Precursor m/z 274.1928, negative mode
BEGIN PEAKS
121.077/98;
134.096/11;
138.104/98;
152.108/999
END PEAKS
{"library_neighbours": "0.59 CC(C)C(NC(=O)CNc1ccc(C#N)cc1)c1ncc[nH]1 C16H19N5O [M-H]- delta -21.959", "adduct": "[M-H]-", "candidate_formulas": "C16H25N3O (+1.1 ppm), C15H30ClNO (-5.5 ppm), C9H22FN9 (+6.7 ppm); 5 CHNOPSFCl formulas within 10 ppm", "formula": "C16H25N3O", "fragments": "152.108 C9H14NO-; 138.104 C7H12N3-; 121.077 C7H9N2-", "smiles": "C1CC2CC1CC2CC(=O)NC(c1ncc[nH]1)C(C)C", "instrument": "Bruker timsTOF Pro 2", "collision_energy": "40 eV", "ccs": "173.4"}
